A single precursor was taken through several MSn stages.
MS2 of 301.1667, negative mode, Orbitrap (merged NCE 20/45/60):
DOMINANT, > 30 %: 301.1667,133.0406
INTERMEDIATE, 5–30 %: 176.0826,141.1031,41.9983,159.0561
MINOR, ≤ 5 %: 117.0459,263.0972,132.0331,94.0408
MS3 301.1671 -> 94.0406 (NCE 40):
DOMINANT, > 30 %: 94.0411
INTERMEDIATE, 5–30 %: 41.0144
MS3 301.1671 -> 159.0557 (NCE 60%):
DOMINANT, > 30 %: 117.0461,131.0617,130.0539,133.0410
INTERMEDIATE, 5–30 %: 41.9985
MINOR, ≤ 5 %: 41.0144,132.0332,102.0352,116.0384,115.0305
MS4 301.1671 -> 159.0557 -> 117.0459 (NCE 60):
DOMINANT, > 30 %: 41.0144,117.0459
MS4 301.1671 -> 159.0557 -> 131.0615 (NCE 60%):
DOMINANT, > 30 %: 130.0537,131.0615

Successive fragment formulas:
C16H21N4O2- -(C7H14N2O)-> C9H7N2O- -(C2H2O)-> C7H5N2-
C16H21N4O2- -(C7H14N2O)-> C9H7N2O- -(CO)-> C8H7N2-
ADDUCT: [M-H]-
FORMULA: C16H22N4O2
SMILES: O=C(CCC1CCNC1)NCCn1c(=O)[nH]c2ccccc21
